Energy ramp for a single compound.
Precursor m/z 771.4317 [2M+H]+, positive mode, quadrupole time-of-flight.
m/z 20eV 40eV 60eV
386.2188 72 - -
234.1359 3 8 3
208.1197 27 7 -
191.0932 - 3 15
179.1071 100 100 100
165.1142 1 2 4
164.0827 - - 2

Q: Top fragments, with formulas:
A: 386.2188 C20H28N5O3+; 208.1197 C9H14N5O+; 191.0932 C9H11N4O+; 179.1071 C11H15O2+
Q: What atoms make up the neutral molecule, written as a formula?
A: C20H27N5O3
Q: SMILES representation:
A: COc1ccc(C(C)NC(=O)N2CCN(c3ncccn3)CC2)c(C)c1OC
